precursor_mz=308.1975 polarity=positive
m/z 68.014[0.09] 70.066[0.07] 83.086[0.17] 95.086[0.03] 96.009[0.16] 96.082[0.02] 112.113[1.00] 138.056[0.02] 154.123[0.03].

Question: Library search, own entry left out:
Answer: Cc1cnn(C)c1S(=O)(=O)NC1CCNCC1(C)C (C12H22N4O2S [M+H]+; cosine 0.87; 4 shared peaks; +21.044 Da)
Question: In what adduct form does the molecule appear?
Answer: [M+H]+
Question: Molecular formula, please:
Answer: C16H25N3O3
Question: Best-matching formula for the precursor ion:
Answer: C16H26N3O3+
Question: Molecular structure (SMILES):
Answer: C(C)(=O)N1CCC(NC(=O)c2conc2C(C)C)C(C)(C)C1
Question: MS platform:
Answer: Bruker timsTOF Pro 2
Question: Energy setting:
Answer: 40 eV
Question: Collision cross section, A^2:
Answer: 182.0
